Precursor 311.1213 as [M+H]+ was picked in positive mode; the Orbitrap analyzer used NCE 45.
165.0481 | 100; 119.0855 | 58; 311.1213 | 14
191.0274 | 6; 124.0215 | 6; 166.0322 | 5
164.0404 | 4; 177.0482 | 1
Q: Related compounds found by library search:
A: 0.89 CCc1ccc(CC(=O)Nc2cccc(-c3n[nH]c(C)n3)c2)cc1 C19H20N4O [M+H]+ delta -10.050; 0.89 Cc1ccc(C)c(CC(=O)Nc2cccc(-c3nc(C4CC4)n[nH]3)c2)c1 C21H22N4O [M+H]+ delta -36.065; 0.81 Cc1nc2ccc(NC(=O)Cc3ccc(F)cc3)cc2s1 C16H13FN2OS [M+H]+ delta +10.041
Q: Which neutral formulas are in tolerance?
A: C18H18N2OS (+0.1 ppm), C10H20ClFN6S (-0.8 ppm), C17H20ClFO2 (+1.4 ppm), C16H20FO3P (+2.0 ppm), C12H21Cl2FN4 (+4.2 ppm); 18 CHNOPSFCl formulas within 5 ppm
Q: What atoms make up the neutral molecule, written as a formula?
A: C18H18N2OS
Q: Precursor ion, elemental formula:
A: C18H19N2OS+
Q: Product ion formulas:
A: 191.0274 C9H7N2OS+; 165.0481 C8H9N2S+; 164.0404 C8H8N2S+; 119.0855 C9H11+
Q: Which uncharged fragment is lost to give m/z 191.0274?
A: C9H12
Q: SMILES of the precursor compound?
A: Cc1ccc(CC(=O)Nc2ccc3sc(C)nc3c2)c(C)c1
